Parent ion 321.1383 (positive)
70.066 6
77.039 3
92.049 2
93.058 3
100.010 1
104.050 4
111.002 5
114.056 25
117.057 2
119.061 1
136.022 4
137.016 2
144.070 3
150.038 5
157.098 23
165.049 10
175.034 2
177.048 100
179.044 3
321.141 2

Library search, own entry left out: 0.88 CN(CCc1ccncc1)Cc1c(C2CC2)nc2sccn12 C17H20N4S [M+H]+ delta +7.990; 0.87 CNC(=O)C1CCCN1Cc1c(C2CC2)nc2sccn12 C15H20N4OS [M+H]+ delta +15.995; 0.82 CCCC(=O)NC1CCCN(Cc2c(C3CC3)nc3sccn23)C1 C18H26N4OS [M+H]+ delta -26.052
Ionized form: [M+H]+
Q: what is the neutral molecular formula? C15H20N4O2S
Which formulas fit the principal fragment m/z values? 177.048 C9H9N2S+; 165.049 C8H9N2S+; 157.098 C7H13N2O2+; 114.056 C5H8NO2+; 70.066 C4H8N+
List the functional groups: tertiary amine, carbamate, imidazole, thiazole
Deduced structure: CN(CCN1CCOC1=O)Cc1c(C2CC2)nc2sccn12
Instrument: Bruker timsTOF Pro 2
Collision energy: stepped 20/40/60 eV
Collision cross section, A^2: 166.9
